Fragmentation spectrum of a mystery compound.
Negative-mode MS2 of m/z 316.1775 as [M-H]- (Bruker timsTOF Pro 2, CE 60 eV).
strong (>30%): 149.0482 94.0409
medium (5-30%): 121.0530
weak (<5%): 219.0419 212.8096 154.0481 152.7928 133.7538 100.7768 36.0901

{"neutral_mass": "317.1852", "precursor_ion": "C16H22N5O2-", "fragments": "149.0482 C6H5N4O-; 121.0530 C5H5N4-; 94.0409 C4H4N3-", "formula": "C16H23N5O2", "rdbe": "8", "groups": "amide, lactam, aniline nitrogen, pyrimidine", "smiles": "O=C1CC(C(=O)Nc2cncnc2N(C)C)CN1C1CCCC1"}
